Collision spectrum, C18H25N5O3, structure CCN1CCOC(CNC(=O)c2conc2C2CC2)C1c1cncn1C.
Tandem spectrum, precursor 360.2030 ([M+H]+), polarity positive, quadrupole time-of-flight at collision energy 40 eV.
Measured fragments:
strong (>30%): 126.092
medium (5-30%): 72.081 83.060 96.068 109.076 123.055 125.071 136.039 137.071 154.098 180.077 289.130
weak (<5%): 95.061 98.060 196.144 208.146
